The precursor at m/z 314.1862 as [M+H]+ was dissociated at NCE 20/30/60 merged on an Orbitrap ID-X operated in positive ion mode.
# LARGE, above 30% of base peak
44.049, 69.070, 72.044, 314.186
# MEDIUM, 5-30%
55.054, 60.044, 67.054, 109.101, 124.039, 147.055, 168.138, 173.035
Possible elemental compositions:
C18H23N3O2 (-0.3 ppm), C10H25ClFN7O (-1.2 ppm), C15H27ClF3N (+1.6 ppm), C13H26F3N3S (-3.3 ppm); 13 CHNOPSFCl formulas within 5 ppm
State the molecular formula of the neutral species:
C18H23N3O2
Write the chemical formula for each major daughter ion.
168.138 C10H18NO+, 109.101 C8H13+, 72.044 C3H6NO+, 69.070 C5H9+, 67.054 C5H7+, 60.044 C2H6NO+, 55.054 C4H7+, 44.049 C2H6N+
Functional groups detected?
amide, pyridine
Proposed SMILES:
CN(CCC1CCCCC1)C(=O)c1cc(-c2cccnc2)on1
